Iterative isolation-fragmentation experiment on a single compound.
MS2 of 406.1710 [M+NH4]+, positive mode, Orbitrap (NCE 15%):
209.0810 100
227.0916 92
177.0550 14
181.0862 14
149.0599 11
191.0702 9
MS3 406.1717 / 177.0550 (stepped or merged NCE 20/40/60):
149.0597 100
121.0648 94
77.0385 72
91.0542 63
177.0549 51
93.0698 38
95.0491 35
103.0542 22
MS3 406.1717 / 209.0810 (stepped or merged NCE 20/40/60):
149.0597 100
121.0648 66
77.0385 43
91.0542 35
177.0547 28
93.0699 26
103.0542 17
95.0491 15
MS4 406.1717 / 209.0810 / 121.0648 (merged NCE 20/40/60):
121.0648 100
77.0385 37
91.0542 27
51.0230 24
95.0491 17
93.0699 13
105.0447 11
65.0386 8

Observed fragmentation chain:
C17H28NO10+, minus C7H19NO7 gives C10H9O3+
C17H28NO10+, minus C6H15NO6 gives C11H13O4+, minus C3H4O3 gives C8H9O+
What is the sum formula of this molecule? C17H24O10. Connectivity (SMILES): COC(=O)C1=COC(OC2OC(CO)C(O)C(O)C2O)C2C(CO)=CCC12. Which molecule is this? Geniposide.
